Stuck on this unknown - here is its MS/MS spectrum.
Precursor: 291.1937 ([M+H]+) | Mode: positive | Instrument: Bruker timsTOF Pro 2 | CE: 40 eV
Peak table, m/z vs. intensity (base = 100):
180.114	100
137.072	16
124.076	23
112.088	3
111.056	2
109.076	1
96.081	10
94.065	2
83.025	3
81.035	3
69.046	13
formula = C14H22N6O
smiles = CCn1c(C)nnc1CN1CCCC(c2nc(C)no2)C1
